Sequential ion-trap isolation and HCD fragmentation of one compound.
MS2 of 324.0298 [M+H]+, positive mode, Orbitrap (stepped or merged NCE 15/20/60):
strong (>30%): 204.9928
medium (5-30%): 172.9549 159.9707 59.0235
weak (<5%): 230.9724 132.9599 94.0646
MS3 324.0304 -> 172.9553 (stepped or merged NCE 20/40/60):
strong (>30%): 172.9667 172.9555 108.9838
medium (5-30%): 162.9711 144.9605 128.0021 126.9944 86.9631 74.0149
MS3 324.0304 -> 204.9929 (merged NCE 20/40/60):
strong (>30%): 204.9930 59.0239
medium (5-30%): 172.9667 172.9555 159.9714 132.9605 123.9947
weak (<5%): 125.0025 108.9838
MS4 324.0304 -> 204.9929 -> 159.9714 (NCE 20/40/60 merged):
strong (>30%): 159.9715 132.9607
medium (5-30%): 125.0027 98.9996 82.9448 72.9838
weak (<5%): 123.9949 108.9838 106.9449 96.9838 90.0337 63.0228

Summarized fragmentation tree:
C14H12Cl2N3O2+ -(C7H9N3O)-> C7H3Cl2O+
C14H12Cl2N3O2+ -(C7H5NO)-> C7H7Cl2N2O+ -(CH3NO)-> C6H4Cl2N+
1. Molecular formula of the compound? C14H11Cl2N3O2
2. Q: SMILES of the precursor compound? O=C(NNC(=O)c1ccc(Cl)cc1Cl)Nc1ccccc1
